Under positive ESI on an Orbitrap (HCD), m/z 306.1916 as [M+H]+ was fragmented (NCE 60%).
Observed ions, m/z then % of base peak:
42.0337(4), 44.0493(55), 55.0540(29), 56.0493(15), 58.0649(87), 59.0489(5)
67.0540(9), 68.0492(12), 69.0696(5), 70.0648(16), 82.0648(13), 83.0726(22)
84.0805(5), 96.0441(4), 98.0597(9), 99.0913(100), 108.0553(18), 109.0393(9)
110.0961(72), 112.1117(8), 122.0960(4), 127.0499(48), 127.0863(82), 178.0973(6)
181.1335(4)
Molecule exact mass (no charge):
305.1852
Candidate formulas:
C10H24ClN9 (0.0 ppm), C15H31NOS2 (-1.3 ppm), C14H27NO6 (+1.6 ppm), C15H23N5O2 (-2.8 ppm); 5 CHNOPSFCl formulas within 5 ppm
What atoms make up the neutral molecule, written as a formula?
C15H23N5O2
Identify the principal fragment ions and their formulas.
127.0863 C6H11N2O+; 110.0961 C7H12N+; 108.0553 C5H6N3+; 99.0913 C5H11N2+; 83.0726 C5H9N+; 58.0649 C3H8N+; 55.0540 C4H7+; 44.0493 C2H6N+
SMILES:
CN1CCC(N2CCC(NC(=O)c3cn(C)cn3)CC2)C1=O
